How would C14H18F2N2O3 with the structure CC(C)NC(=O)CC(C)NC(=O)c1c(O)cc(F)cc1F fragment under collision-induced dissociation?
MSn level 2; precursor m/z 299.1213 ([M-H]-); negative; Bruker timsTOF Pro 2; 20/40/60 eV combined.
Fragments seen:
strong (>30%): 129.0158 299.1218 172.0214
medium (5-30%): 89.0032 109.0095
Collision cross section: 164.8
